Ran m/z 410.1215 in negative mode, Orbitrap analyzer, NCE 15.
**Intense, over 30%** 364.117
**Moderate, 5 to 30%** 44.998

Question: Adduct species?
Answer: [M+HCOO]-
Question: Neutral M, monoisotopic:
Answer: 365.1239
Question: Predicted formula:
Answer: C19H18F3NO3
Question: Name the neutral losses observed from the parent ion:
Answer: CH2O2 (formic acid from the adduct) to 364.117
Question: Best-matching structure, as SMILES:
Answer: CN(Cc1cccc(O)c1)C(=O)C1CC1c1ccccc1OC(F)(F)F
